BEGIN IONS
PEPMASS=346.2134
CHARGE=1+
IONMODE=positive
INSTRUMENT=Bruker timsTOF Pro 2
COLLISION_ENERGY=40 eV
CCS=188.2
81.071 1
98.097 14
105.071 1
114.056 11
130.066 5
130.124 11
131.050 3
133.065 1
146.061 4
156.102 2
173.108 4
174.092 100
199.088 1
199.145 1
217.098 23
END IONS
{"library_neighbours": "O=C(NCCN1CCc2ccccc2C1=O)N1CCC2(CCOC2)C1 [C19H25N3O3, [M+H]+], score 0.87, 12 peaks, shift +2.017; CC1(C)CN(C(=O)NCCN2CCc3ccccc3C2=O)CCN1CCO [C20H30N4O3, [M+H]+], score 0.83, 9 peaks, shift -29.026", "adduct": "[M+H]+", "formula": "C19H27N3O3", "smiles": "COC1CCN(C(=O)NCCN2CCc3ccccc3C2=O)C(C)C1"}
